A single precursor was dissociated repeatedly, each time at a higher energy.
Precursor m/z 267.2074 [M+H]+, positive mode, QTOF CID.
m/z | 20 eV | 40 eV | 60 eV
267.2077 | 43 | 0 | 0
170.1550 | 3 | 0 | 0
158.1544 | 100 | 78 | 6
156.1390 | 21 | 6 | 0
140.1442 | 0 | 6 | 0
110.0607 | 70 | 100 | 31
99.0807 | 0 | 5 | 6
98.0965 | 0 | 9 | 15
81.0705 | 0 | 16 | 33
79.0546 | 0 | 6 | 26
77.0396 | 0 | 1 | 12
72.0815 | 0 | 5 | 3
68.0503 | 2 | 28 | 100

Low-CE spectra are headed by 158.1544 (C9H20NO+); high-CE spectra are headed by 68.0503 (C4H6N+).
1. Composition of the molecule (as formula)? C15H26N2O2
2. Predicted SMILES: C1CCCC(CN(CCC)Cc2c(C)noc2C)O1
